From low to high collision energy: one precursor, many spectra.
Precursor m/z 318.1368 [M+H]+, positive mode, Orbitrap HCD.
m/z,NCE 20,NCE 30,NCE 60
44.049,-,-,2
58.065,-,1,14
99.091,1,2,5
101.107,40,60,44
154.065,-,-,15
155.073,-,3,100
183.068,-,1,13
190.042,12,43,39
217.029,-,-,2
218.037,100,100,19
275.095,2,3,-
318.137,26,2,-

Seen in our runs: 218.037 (C12H9ClNO+) tops the low-energy scan, 155.073 (C11H9N+) tops the high-energy scan.
Fragments	218.037 C12H9ClNO+, 190.042 C11H9ClN+, 155.073 C11H9N+, 154.065 C11H8N+, 101.107 C5H13N2+, 58.065 C3H8N+
Formula	C17H20ClN3O
Smiles	n1(-c2cccc(Cl)c2)cccc1CC(=O)N1CCN(C)CC1
Name	2-[1-(3-CHLOROPHENYL)-1H-PYRROL-2-YL]-1-(4-METHYLPIPERAZIN-1-YL)ETHAN-1-ONE
